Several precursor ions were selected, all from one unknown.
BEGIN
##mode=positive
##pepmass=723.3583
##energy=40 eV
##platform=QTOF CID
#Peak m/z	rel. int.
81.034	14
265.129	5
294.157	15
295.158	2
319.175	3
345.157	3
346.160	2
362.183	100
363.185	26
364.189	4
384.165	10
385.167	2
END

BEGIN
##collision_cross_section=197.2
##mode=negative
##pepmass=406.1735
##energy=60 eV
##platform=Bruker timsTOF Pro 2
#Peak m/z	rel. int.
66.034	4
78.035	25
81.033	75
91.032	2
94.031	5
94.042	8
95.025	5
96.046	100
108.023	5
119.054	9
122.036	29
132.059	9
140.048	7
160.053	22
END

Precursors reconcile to 361.1755 from 723.3583 as [2M+H]+; 361.1753 from 406.1735 as [M+HCOO]-.
1. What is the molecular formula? C17H23N5O4
2. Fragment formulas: from the [M+HCOO]- precursor, 160.053 C8H6N3O-; 122.036 C5H4N3O-; 96.046 C5H6NO-; 81.033 C5H5O-; 78.035 C5H4N-
3. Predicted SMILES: CC1CN(C(=O)Cn2cc(NC(=O)NCc3ccco3)cn2)CC(C)O1
